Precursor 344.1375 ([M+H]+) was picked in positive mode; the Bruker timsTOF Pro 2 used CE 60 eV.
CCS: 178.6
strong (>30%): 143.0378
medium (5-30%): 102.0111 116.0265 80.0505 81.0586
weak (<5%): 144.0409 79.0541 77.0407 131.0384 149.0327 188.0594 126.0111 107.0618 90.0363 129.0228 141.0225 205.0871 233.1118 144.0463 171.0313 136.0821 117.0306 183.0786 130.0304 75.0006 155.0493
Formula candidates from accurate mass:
C15H22ClN3O4 (+1.0 ppm), C13H24ClF2N3OS (+1.6 ppm), C19H16F3N3 (+1.7 ppm), C16H18ClN7 (-2.9 ppm); 57 CHNOPSFCl formulas within 10 ppm
From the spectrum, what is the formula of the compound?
C15H22ClN3O4
Predicted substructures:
carboxylic acid; amide; pyrazole; aryl chloride
What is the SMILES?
Cc1nn(CC(=O)N(CCC(=O)O)C2CCOCC2)c(C)c1Cl
